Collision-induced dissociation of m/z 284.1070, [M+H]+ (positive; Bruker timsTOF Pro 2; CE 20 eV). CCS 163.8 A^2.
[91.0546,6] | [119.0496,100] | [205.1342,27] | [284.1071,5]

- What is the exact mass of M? 283.0991
- Determine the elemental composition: C12H17N3O3S
- 2D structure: NS(=O)(=O)N1CCN(C(=O)c2cccc(C)c2)CC1
